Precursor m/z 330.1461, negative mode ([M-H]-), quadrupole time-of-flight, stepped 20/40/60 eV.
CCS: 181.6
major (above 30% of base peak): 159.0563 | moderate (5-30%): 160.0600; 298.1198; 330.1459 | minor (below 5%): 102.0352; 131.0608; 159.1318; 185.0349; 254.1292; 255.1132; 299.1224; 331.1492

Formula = C17H21N3O4
Fragments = 298.1198 C16H16N3O3-, 159.0563 C9H7N2O-
Smiles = COC(=O)C(CC(C)C)NC(=O)Cc1n[nH]c(=O)c2ccccc12
